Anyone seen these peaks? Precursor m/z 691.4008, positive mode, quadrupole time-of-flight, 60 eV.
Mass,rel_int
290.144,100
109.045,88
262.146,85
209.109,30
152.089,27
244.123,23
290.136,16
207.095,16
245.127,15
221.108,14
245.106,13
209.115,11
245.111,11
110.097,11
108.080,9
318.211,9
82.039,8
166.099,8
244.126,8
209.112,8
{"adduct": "[2M+H]+", "neutral_mass": "345.1965", "formula": "C18H24FN5O", "fragments": "262.146 C13H17FN5+; 221.108 C12H14FN2O+; 209.109 C11H14FN2O+; 109.045 C7H6F+; 82.039 C3H4N3+", "diagnostic_ions": "109.045 = fluorobenzyl", "rdbe": "9", "smiles": "CC(C)(C)n1cc(CN2CCN(Cc3cccc(F)c3)C(=O)C2)nn1"}
